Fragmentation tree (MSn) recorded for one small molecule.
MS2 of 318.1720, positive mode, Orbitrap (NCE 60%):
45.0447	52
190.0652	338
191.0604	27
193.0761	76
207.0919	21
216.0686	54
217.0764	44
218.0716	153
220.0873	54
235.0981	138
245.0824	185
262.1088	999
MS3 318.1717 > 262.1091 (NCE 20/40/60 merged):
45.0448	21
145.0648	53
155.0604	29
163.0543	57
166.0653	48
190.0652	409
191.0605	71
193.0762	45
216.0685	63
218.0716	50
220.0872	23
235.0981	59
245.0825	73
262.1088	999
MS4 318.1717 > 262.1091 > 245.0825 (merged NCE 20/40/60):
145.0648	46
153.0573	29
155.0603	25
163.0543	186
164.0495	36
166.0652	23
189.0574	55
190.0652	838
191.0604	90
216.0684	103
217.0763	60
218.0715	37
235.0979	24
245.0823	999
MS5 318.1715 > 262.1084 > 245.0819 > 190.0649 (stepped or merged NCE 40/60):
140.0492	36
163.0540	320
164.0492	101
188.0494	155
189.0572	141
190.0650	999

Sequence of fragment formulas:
C19H20N5+ -(C4H8)-> C15H12N5+ -(H3N)-> C15H9N4+ -(CHN3)-> C14H8N+
ADDUCT: [M+H]+
FORMULA: C19H19N5
SMILES: CC(C)(C)n1nc(-c2cccc3ccccc23)c2c(N)ncnc21
